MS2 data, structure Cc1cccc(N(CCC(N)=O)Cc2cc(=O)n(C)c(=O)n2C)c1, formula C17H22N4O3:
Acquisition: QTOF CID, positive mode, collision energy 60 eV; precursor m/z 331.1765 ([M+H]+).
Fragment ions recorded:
dominant, > 30 %: 120.082 [C8H10N+]
intermediate, 5–30 %: 91.055 [C7H7+] 96.045 118.066 [C8H8N+] 119.074 [C8H9N+] 125.071 [C6H9N2O+] 132.082 [C9H10N+] 143.074 [C10H9N+] 144.082 [C10H10N+] 158.097 [C11H12N+]
minor, ≤ 5 %: 77.039 [C6H5+] 82.065 93.070 [C7H9+] 117.058 [C8H7N+] 129.070 [C10H9+] 131.073 [C9H9N+] 139.088 153.067 [C7H9N2O2+] 156.083 [C11H10N+] 184.077
